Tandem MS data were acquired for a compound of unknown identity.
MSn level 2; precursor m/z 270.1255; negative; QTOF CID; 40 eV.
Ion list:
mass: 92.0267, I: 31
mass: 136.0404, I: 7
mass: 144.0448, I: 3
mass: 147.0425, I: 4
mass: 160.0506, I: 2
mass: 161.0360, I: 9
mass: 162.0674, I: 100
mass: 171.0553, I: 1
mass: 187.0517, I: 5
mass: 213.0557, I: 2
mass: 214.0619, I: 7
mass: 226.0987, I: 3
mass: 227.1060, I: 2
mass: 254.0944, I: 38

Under [M-H]-, neutral M equals 270.1255 + 1.0073 = 271.1328 Da.
Got 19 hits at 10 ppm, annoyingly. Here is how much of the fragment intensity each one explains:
C7H19ClFN7O +1.5 ppm, 92%
C15H17N3O2 +2.6 ppm, 98%
C10H18ClN7 +5.7 ppm, 95%
Most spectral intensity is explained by C15H17N3O2; it sits at +2.6 ppm with RDBE 9.
Main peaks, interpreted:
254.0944 C14H12N3O2-, loss of CH4
214.0619 C11H8N3O2-, loss of C4H8
162.0674 C8H8N3O-, loss of C7H8O
136.0404 C7H6NO2-, loss of C8H10N2
92.0267 C4H2N3-, loss of C11H14O2
Which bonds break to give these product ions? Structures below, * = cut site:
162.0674 *C(=O)Nc1[nH]nc(C2CC2)c1C
136.0404 *NC(=O)c1cccc(O*)c1
92.0267 *Nc1[nH]nc(*)c1C
We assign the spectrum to N-(3-cyclopropyl-4-methyl-1H-pyrazol-5-yl)-3-methoxybenzamide, formula C15H17N3O2, SMILES c1(C)c(C2CC2)n[nH]c1NC(=O)c1cccc(OC)c1.
